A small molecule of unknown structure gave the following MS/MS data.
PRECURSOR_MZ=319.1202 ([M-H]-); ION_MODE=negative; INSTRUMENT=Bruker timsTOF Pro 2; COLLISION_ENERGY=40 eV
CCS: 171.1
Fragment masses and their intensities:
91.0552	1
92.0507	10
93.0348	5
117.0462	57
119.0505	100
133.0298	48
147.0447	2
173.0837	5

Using [M-H]-, the arithmetic 319.1202 + 1.0073 gives 320.1275 Da for M.
Formula: C18H16N4O2, +0.5 ppm, RDBE 13 (one of 50 candidates at 10 ppm).
Fragment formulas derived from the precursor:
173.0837 C9H9N4-, loss of C9H6O2
133.0298 C8H5O2-, loss of C10H10N4
119.0505 C8H7O-, loss of C10H8N4O
93.0348 C6H5O-, loss of C12H10N4O
What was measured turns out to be O=C(NCc1nncn1-c1ccccc1)C1COc2ccccc21, i.e. C18H16N4O2.
